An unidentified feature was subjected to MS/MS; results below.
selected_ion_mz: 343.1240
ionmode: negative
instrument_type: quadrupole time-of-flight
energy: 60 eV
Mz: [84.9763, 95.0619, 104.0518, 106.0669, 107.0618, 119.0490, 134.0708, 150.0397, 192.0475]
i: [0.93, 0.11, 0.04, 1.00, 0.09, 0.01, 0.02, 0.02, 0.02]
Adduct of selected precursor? [M-H]-
Neutral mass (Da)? 344.1307
Which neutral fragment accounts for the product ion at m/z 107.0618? C11H12N2O2S
Provide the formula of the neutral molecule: C17H20N4O2S
Detected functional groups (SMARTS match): amide; thioether; benzene ring; pyrazole
2D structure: Cc1ccc(NC(=O)C2CSCN2C(=O)c2cc(C)nn2C)cc1
